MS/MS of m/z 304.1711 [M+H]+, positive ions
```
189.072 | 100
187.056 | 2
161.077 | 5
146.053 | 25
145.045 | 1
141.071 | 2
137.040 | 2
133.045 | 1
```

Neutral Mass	303.1635
Formula	C18H22FNO2
Groups	alcohol; tertiary amine; benzene ring; pyrrolidine; furan; aryl fluoride
Smiles	Cc1cc(F)ccc1-c1ccc(CN2CC(C)C(CO)C2)o1
Instrument	Bruker timsTOF Pro 2
Collision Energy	40 eV
Ccs	174.8
